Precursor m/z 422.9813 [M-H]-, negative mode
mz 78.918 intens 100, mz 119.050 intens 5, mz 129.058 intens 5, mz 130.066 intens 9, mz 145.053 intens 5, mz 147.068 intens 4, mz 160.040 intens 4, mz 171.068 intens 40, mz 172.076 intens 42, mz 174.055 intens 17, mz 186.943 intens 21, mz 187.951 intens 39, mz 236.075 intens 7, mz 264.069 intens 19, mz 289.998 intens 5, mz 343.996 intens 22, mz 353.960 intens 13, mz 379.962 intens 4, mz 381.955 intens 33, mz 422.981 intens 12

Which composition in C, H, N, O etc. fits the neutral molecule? C17H14BrFN2O3S. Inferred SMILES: Cc1noc(C)c1-c1ccc(S(=O)(=O)Nc2ccc(Br)cc2F)cc1. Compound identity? N-(4-BROMO-2-FLUOROPHENYL)-4-(3,5-DIMETHYL-1,2-OXAZOL-4-YL)BENZENE-1-SULFONAMIDE. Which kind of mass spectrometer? Orbitrap ID-X. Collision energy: NCE 45%.
